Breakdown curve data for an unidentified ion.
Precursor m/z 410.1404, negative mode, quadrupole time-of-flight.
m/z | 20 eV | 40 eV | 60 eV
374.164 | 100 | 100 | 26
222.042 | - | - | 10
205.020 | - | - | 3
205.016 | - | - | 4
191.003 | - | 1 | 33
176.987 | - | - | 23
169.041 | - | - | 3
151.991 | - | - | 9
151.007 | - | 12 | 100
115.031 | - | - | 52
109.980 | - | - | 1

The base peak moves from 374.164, C20H25ClN3O2-, at the lowest energy to 151.007, C7H4ClN2-, at the highest.
How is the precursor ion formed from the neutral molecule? [M+Cl]-. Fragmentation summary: 374.164 C20H25ClN3O2-; 176.987 C8H2ClN2O-; 151.007 C7H4ClN2-; 115.031 C7H3N2-. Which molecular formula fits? C20H26ClN3O2. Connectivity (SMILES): N#Cc1ccc(NC(=O)CCN2CCC(OC3CCCC3)CC2)cc1Cl.
